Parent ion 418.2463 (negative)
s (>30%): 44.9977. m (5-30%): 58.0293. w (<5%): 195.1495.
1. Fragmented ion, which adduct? [M+HCOO]-
2. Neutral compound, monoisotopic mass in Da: 373.2478
3. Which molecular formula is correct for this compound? C20H31N5O2
4. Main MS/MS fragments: 58.0293 C2H4NO-
5. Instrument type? Orbitrap ID-X
6. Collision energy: NCE 60
